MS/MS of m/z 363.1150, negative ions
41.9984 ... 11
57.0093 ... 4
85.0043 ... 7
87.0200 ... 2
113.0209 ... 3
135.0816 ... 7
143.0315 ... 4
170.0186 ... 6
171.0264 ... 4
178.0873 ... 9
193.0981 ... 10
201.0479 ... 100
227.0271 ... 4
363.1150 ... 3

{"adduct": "[M-H]-", "candidate_formulas": "C21H17FN2O3 (-0.1 ppm), C18H18F2N2O4 (-3.3 ppm), C9H20F3N6O4P (-3.6 ppm), C16H26ClO5P (+4.5 ppm); 56 CHNOPSFCl formulas within 5 ppm", "formula": "C18H18F2N2O4", "rdbe": "10", "instrument": "Orbitrap ID-X", "collision_energy": "NCE 30%"}
